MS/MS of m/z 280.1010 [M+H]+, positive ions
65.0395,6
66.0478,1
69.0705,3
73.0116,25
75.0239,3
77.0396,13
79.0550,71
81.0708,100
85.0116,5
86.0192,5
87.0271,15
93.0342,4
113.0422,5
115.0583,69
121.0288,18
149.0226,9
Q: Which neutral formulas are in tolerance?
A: C7H17N7OS2 (+0.4 ppm), C14H17NO3S (+2.9 ppm), C12H19F2NS2 (+3.7 ppm), C9H18ClN5OS (+6.0 ppm), C6H16ClF2N5O3 (+9.9 ppm); 24 CHNOPSFCl formulas within 10 ppm
Q: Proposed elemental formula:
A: C14H17NO3S
Q: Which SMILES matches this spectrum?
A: CC1(CNC(=O)c2cccc(C(=O)O)c2)CCCS1
Q: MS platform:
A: Bruker timsTOF Pro 2
Q: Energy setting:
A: 60 eV
Q: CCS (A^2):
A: 166.6
